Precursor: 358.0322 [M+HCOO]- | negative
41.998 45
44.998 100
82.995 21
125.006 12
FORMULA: C14H13ClFNO2S
DIAGNOSTIC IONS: 41.998 = cyanate
SMILES: O=C(NCCC(O)c1cccs1)c1c(F)cccc1Cl
INSTRUMENT: Orbitrap ID-X
COLLISION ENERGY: 60% (normalized)
